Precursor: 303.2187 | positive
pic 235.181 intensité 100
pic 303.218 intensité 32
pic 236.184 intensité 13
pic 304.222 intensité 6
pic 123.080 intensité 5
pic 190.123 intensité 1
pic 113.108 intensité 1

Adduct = [M+H]+
Neutral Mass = 302.2107
Candidate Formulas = C14H27FN4O2 (-1.3 ppm), C17H26N4O (+2.5 ppm), C16H31ClN2O (-3.5 ppm); 9 CHNOPSFCl formulas within 10 ppm
Formula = C17H26N4O
Precursor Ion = C17H27N4O+
Fragments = 235.181 C14H23N2O+, 123.080 C8H11O+
Groups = amide; tertiary amine; piperazine; imidazole
Smiles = CCN1CCN(C(=O)C2=CCCCCC2)CC1c1ncc[nH]1
Instrument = Bruker timsTOF Pro 2
Collision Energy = 20 eV
Ccs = 174.6
